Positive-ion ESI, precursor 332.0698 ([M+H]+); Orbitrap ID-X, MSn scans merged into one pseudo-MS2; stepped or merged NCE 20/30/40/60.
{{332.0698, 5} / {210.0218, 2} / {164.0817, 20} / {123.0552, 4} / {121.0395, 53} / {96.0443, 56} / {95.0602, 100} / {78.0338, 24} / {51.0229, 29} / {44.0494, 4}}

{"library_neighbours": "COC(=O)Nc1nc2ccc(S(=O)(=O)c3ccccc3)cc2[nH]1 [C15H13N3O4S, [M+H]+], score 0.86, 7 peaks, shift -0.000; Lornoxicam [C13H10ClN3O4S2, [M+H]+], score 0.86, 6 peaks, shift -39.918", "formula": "C15H13N3O4S", "fragments": "121.0395 C6H5N2O+, 95.0602 C5H7N2+, 78.0338 C5H4N+", "name": "piroxicam", "smiles": "CN1C(C(=O)Nc2ccccn2)=C(O)c2ccccc2S1(=O)=O"}
